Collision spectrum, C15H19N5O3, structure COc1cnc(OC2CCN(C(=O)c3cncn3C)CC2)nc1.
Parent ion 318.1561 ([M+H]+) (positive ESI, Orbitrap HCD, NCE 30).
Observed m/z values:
95.0603 = 65 [C5H7N2+]
109.0394 = 1000 [C5H5N2O+]
110.0598 = 150 [C6H8NO+]
127.0500 = 222 [C5H7N2O2+]
138.0660 = 129 [C6H8N3O+]
192.1130 = 849 [C10H14N3O+]
206.1175 = 37
